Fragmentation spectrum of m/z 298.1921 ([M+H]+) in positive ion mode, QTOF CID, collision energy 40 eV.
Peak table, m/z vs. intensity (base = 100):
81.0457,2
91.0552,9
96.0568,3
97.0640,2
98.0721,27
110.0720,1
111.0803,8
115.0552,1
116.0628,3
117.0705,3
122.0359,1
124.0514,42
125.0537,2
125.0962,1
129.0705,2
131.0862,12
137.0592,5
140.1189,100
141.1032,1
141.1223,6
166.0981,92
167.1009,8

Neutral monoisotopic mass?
297.1841
Best-matching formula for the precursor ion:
C18H24N3O+
Peak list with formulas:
166.0981 C8H12N3O+; 140.1189 C7H14N3+; 124.0514 C5H6N3O+
Determine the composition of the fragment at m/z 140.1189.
C7H14N3+
Proposed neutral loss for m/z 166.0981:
C10H12
Which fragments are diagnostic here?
91.0552 = benzyl/tropylium
Formula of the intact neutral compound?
C18H23N3O
Rings/DBs:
9
Substructures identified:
amide; benzene ring; pyrazole
Canonical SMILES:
CCCc1cc(NC(=O)CC2CC2c2ccccc2)n(C)n1
